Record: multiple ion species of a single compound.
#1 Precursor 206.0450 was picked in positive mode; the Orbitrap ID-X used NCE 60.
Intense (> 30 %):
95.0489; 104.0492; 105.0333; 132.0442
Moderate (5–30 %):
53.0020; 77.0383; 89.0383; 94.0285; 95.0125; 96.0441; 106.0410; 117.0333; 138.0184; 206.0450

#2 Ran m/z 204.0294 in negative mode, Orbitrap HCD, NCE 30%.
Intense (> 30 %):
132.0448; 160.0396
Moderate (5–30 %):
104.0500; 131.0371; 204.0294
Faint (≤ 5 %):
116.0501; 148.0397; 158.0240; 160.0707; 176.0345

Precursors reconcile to 205.0377 from 206.0450 as [M+H]+, 205.0367 from 204.0294 as [M-H]-.
Question: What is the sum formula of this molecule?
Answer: C10H7NO4
Question: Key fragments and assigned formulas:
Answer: from the [M+H]+ precursor, 138.0184 C6H4NO3+; 132.0442 C8H6NO+; 96.0441 C5H6NO+; 94.0285 C5H4NO+
Question: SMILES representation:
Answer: O=C(O)c1ccc(-c2ccco2)[nH]c1=O
